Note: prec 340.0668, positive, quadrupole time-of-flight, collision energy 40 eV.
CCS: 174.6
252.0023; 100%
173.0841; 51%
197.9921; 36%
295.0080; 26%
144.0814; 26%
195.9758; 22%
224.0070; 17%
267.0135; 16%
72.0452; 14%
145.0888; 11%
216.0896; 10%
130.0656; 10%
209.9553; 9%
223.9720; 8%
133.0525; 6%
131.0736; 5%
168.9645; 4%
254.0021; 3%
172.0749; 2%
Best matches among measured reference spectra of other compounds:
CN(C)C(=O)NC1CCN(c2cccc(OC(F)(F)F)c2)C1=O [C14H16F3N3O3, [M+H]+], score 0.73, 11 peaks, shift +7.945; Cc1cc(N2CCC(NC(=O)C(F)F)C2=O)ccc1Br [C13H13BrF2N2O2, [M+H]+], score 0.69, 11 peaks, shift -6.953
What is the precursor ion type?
[M+H]+
So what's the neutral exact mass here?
339.0582
What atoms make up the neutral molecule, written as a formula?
C14H18BrN3O2
Major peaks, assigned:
295.0080 C12H12BrN2O2+, 252.0023 C11H11BrNO+, 197.9921 C8H9BrN+, 173.0841 C11H11NO+, 144.0814 C10H10N+
Proposed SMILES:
Cc1cc(N2CCC(NC(=O)N(C)C)C2=O)ccc1Br
